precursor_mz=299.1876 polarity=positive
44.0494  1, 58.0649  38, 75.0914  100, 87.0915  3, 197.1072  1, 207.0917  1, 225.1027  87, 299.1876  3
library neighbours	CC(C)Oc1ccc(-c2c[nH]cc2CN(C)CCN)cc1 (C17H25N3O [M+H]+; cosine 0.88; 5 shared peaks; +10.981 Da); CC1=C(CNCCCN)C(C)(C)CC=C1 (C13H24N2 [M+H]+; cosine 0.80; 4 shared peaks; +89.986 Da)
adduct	[M+H]+
formula	C17H22N4O
precursor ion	C17H23N4O+
fragments	225.1027 C14H13N2O+; 75.0914 C3H11N2+; 58.0649 C3H8N+
groups	amide; primary amine; tertiary amine; benzene ring
smiles	C=CC(=O)Nc1cccc(-c2c[nH]cc2CN(C)CCN)c1
instrument	Orbitrap ID-X
collision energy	NCE 20%
